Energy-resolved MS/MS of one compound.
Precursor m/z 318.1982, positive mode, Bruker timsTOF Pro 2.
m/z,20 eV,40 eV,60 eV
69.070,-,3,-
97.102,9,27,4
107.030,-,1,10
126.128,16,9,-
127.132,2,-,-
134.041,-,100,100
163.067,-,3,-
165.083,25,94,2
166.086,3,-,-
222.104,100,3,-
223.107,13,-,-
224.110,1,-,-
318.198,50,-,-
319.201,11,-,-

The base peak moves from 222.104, C11H13FN3O+, at the lowest energy to 134.041, C8H5FN+, at the highest.
Q: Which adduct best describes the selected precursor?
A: [M+H]+
Q: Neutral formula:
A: C18H24FN3O
Q: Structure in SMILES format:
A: CC1CCCCC1NCC(=O)N(C)Cc1cc(C#N)ccc1F
Q: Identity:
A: N-[(5-cyano-2-fluorophenyl)methyl]-N-methyl-2-[(2-methylcyclohexyl)amino]acetamide
